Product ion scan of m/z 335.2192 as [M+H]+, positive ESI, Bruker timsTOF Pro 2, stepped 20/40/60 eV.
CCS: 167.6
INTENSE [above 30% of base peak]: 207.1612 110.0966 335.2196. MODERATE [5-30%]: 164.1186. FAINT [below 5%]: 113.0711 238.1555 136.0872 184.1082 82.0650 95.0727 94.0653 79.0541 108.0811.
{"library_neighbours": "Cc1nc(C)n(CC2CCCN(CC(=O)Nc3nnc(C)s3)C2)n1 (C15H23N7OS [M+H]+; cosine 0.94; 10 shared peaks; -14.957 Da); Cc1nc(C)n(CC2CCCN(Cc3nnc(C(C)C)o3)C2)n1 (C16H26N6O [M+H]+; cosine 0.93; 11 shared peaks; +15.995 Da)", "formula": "C16H26N6O2", "rdbe": "7", "smiles": "COCCc1noc(CN2CCCC(Cn3nc(C)nc3C)C2)n1"}
